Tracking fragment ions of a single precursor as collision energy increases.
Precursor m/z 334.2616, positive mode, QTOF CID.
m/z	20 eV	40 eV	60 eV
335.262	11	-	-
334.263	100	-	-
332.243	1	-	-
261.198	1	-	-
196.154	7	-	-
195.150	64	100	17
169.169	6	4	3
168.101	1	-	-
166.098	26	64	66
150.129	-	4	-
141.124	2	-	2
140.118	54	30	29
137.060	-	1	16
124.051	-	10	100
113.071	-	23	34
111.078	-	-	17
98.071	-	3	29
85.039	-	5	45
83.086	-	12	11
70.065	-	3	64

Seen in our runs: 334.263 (C18H32N5O+) tops the low-energy scan, 124.051 (C5H6N3O+) tops the high-energy scan.
Question: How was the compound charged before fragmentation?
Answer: [M+H]+
Question: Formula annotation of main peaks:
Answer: 195.150 C11H19N2O+, 166.098 C8H12N3O+, 140.118 C7H14N3+, 137.060 C6H7N3O+, 124.051 C5H6N3O+, 113.071 C5H9N2O+, 98.071 C4H8N3+, 85.039 C3H5N2O+
Question: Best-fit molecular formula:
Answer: C18H31N5O
Question: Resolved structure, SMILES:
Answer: C1CCC(CN2CCC(NC(=O)Nc3cc(CCC)nn3C)C2)C1
